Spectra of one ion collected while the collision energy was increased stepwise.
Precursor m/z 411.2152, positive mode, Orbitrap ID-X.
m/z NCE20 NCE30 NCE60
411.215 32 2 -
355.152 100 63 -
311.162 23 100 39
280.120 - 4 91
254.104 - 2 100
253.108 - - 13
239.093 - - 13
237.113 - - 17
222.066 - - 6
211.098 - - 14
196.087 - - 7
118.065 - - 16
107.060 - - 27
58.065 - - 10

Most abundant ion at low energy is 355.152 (C17H19N6O3+); at high energy it is 254.104 (C13H12N5O+).
Q: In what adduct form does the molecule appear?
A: [M+H]+
Q: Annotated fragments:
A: 355.152 C17H19N6O3+, 311.162 C16H19N6O+, 280.120 C15H14N5O+, 254.104 C13H12N5O+, 253.108 C14H13N4O+, 239.093 C13H11N4O+, 237.113 C14H13N4+, 211.098 C12H11N4+
Q: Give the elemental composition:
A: C21H26N6O3
Q: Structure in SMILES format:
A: n1c(NCCN(C)C(=O)OC(C)(C)C)ccc2ncc(-c3ccc(C(N)=O)cc3)n12
